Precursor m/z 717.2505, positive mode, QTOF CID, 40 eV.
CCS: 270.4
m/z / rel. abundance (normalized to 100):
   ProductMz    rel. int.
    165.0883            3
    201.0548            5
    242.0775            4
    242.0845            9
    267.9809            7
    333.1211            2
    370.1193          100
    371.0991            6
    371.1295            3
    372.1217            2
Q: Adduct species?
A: [2M+Na]+
Q: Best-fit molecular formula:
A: C17H21N3O3S
Q: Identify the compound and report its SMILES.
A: COc1ccc(C(CC(=O)Nc2nc(C)c(C)s2)NC(C)=O)cc1
